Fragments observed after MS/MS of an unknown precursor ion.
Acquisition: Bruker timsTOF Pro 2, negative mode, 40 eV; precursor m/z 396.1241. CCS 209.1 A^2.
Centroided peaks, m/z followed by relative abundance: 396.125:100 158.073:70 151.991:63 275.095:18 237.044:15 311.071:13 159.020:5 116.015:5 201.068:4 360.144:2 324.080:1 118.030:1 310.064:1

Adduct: [M-H]-
Formula: C20H20ClN5O2
Smiles: n1(C)cc(-c2cncc(C(=O)Nc3ccc(C(=O)NCCC)c(Cl)c3)c2)cn1
